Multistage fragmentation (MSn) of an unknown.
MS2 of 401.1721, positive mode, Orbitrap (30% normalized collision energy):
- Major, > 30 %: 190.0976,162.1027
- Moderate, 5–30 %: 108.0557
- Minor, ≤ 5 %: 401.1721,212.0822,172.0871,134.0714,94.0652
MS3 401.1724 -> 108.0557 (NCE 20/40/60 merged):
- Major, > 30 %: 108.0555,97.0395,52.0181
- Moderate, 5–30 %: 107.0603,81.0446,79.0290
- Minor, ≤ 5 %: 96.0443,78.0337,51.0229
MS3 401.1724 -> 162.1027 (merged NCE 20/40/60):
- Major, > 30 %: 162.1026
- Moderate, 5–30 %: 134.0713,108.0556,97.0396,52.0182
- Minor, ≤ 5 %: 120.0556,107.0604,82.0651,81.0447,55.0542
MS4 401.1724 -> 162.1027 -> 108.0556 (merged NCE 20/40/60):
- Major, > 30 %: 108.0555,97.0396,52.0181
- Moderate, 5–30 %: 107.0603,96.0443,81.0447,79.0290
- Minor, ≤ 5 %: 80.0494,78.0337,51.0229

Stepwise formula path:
C22H21N6O2+ -(C17H15N3O2)-> C5H6N3+
C22H21N6O2+ -(C13H9N3O2)-> C9H12N3+ -(C4H6)-> C5H6N3+
Precursor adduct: [M+H]+
From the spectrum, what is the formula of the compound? C22H20N6O2
Which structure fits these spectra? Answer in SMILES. c1cncc(Oc2ccc(-c3noc(C4CCCN(c5cnccn5)C4)n3)cc2)c1
